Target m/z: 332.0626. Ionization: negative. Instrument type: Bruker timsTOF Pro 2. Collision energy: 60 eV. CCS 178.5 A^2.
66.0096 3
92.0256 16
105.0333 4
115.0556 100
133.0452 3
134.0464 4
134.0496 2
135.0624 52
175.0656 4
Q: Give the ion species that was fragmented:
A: [M-H]-
Q: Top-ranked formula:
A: C14H12FN5O2S
Q: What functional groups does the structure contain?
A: sulfonamide; benzene ring; pyrimidine; aryl fluoride
Q: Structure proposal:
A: O=S(=O)(Nc1nc2ncccn2n1)c1ccc(C2CC2)cc1F
